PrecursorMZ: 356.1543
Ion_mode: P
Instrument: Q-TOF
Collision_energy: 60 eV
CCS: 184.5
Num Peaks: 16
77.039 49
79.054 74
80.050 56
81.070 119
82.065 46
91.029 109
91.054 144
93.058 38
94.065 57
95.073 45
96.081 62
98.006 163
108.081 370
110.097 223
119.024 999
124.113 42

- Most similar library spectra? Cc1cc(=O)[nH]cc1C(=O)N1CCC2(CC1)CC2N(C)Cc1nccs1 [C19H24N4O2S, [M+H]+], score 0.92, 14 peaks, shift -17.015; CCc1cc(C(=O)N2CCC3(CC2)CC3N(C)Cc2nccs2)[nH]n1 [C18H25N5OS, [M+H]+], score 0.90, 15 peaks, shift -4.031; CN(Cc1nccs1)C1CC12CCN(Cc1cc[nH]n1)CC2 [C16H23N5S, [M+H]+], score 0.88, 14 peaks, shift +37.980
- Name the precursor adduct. [M+H]+
- Formula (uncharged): C18H21N5OS
- Composition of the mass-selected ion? C18H22N5OS+
- Translate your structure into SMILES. CN(Cc1nccs1)C1CC12CCN(C(=O)c1c[nH]c(C#N)c1)CC2
